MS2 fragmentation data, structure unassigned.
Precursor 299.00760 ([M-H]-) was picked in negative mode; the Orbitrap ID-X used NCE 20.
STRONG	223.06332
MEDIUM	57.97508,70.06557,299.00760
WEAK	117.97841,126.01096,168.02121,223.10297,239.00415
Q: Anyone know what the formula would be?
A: C12H13ClN2OS2
Q: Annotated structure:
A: O=C(CCSC1=NCCS1)Nc1ccc(Cl)cc1
